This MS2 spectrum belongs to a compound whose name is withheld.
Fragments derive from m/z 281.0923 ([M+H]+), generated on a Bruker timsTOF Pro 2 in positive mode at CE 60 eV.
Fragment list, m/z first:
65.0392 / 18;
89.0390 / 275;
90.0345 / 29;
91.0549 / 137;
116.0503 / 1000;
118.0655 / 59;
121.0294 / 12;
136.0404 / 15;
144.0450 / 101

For [M+H]+ the neutral molecule weighs 281.0923 - 1.0073 = 280.0850.
Of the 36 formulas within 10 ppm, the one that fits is C16H12N2O3 (+0.8 ppm, RDBE 12).
Peak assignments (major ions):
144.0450 C9H6NO+, loss of C7H7NO2
118.0655 C8H8N+, loss of C8H5NO3
116.0503 C8H6N+, loss of C8H7NO3
89.0390 C7H5+, loss of C9H8N2O3
Fragments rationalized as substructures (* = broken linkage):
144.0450 *C(=O)c1ccc2[nH]ccc2c1
118.0655 *c1ccc2[nH]ccc2c1
116.0503 *c1ccc2[nH]ccc2c1
Compound: 3-(1H-indole-5-amido)benzoic acid. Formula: C16H12N2O3. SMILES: O=C(O)c1cccc(NC(=O)c2ccc3[nH]ccc3c2)c1.
